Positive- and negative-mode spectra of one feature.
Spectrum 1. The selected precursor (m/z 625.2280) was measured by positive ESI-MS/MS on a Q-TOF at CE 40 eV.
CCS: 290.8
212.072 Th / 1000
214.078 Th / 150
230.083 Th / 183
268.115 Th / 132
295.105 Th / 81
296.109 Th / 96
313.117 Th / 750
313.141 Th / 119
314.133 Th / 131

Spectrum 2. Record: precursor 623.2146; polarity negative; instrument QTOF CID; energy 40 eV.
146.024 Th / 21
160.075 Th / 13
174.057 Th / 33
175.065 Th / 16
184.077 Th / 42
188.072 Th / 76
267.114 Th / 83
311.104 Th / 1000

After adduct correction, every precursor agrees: 312.1104 from 625.2280 as [2M+H]+; 312.1109 from 623.2146 as [2M-H]-.
Question: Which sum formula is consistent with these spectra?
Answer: C17H16N2O4
Question: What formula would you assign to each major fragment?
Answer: from the [2M+H]+ precursor, 313.117 C17H17N2O4+, 212.072 C13H10NO2+
Question: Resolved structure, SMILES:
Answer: O=C(NC1(C(=O)O)CC1)c1cccc(OCc2cccnc2)c1
